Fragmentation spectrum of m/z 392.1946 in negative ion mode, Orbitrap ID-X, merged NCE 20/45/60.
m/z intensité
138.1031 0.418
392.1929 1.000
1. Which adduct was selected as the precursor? [M-H]-
2. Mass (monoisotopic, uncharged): 393.2026
3. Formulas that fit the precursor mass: C19H23N9O (-1.7 ppm), C16H29F2N5O2S (+2.2 ppm), C13H28ClN9O3 (+3.8 ppm); 31 CHNOPSFCl formulas within 5 ppm
4. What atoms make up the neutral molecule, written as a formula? C19H23N9O
5. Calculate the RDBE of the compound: 13
6. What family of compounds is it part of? Triazoles
7. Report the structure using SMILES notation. NC(=O)c1cnc(NC2CCCCC2N)nc1Nc1cccc(-n2nccn2)c1
